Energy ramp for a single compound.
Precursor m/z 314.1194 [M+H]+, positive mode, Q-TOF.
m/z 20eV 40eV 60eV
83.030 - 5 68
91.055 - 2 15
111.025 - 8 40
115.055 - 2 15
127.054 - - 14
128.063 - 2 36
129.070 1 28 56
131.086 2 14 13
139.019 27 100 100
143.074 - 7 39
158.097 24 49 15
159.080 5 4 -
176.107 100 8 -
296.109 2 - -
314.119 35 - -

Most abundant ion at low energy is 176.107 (C11H14NO+); at high energy it is 139.019 (C7H4FO2+).
Q: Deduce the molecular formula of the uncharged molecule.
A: C18H16FNO3
Q: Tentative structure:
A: O=C(c1ccc(F)cc1O)N1CCC2(C1)OCc1ccccc12
